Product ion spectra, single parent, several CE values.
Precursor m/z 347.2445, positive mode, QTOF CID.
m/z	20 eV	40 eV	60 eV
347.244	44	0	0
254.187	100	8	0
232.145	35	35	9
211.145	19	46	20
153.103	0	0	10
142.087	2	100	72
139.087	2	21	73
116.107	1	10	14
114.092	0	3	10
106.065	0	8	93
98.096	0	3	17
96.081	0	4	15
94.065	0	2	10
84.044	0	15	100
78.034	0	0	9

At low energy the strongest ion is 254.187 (C13H24N3O2+), but at high energy 84.044 (C4H6NO+) outgrows it.
PRECURSOR_TYPE:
[M+H]+
Major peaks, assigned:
254.187 C13H24N3O2+, 232.145 C13H18N3O+, 211.145 C11H19N2O2+, 142.087 C7H12NO2+, 139.087 C7H11N2O+, 116.107 C6H14NO+, 114.092 C6H12NO+, 106.065 C7H8N+
From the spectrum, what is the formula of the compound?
C19H30N4O2
Elucidated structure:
c1cc(CCN2CCC(NC(=O)N3CC(C)OC(C)C3)CC2)ccn1
